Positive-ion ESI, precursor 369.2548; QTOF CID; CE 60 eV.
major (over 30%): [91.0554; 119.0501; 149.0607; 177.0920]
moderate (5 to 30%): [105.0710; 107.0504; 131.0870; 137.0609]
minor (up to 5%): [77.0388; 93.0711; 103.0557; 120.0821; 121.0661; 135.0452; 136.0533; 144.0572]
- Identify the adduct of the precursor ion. [M+H]+
- Formula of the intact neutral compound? C23H32N2O2
- In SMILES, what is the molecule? c1(CNC(C)c2ccc3c(c2)OCCCO3)ccccc1CN(C)C(C)C
